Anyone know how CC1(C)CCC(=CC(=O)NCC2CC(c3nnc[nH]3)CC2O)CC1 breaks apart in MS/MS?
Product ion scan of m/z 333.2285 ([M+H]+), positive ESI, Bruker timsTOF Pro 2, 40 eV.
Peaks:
30-100%: 151.112 | 5-30%: 81.070, 107.086, 148.087, 123.117 | 0-5%: 109.102, 120.056, 95.086, 79.055, 81.034, 165.114, 91.055, 136.087, 133.102
Collision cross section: 190.1
